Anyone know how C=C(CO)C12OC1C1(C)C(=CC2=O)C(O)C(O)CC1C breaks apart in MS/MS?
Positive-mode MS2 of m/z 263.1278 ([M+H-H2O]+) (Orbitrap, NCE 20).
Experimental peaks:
147.080:100 99.044:50 119.085:44 173.096:40 71.049:36 263.130:9 45.033:8 43.018:6
